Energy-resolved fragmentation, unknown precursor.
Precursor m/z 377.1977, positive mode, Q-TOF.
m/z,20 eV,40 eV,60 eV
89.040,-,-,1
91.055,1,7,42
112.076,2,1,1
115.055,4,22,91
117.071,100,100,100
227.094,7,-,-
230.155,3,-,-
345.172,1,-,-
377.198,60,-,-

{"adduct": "[M+H]+", "fragments": "117.071 C9H9+; 115.055 C9H7+; 91.055 C7H7+", "formula": "C22H24N4O2", "smiles": "COC1(c2nc(-c3ccccn3)no2)CCN(CC=Cc2ccccc2)CC1"}
